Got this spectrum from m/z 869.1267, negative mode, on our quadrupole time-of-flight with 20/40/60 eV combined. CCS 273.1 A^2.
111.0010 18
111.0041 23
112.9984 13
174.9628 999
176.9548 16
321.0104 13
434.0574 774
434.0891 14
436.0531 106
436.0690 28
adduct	[2M-H]-
formula	C19H18ClN3O5S
smiles	Cc1c(N(C)S(=O)(=O)c2ccc(Cl)c(C(=O)O)c2)c(=O)n(-c2ccccc2)n1C
